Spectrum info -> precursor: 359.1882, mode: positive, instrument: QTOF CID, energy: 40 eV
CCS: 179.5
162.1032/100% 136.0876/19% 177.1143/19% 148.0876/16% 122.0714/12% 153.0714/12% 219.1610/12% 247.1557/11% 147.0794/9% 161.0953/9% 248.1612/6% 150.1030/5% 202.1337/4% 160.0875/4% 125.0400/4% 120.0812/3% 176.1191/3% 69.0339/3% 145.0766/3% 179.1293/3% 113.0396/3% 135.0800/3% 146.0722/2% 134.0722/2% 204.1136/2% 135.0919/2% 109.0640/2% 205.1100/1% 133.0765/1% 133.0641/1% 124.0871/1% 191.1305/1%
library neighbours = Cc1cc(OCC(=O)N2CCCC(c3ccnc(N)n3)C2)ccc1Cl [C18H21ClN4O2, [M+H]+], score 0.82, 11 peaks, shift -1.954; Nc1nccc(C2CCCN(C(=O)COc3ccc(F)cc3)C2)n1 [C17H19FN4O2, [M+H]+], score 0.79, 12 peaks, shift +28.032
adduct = [M+H]+
neutral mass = 358.1805
formula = C19H23FN4O2
smiles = CC(C)(Oc1ccc(F)cc1)C(=O)N1CCCC(c2ccnc(N)n2)C1
